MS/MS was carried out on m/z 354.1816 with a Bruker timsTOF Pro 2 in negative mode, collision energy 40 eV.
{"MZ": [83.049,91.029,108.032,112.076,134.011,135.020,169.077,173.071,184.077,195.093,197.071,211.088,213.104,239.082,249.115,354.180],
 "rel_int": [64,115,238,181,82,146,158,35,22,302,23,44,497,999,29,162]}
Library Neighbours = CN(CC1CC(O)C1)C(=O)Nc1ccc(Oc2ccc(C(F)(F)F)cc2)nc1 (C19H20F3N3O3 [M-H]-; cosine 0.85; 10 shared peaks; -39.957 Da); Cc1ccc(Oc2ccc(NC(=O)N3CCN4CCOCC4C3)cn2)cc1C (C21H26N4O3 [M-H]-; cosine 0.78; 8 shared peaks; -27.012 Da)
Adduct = [M-H]-
Formula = C20H25N3O3
Fragments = 239.082 C14H11N2O2-, 213.104 C13H13N2O-, 195.093 C13H11N2-, 112.076 C6H10NO-, 108.032 C5H4N2O-
Smiles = Cc1ccc(Oc2ccc(NC(=O)N3CCC(O)C(C)C3)cn2)cc1C
Name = N-[6-(3,4-dimethylphenoxy)pyridin-3-yl]-4-hydroxy-3-methylpiperidine-1-carboxamide
